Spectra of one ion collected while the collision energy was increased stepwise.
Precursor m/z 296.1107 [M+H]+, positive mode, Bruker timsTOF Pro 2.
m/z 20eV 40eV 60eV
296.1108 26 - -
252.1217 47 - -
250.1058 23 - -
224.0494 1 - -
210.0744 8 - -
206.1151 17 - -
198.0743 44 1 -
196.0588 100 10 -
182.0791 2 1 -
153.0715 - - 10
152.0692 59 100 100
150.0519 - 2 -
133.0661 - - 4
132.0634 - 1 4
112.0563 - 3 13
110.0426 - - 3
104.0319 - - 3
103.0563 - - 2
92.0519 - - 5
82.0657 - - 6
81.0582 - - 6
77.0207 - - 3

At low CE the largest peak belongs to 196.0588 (C7H9F3NO2+); by high CE, 152.0692 (C6H9F3N+) is largest.
Question: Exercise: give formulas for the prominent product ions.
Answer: 252.1217 C11H17F3NO2+; 250.1058 C11H15F3NO2+; 206.1151 C10H15F3N+; 198.0743 C7H11F3NO2+; 196.0588 C7H9F3NO2+; 152.0692 C6H9F3N+
Question: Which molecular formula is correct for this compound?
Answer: C12H16F3NO4
Question: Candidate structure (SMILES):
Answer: O=C(O)C1CC(C(F)(F)F)CCN1C(=O)OCC1CC1
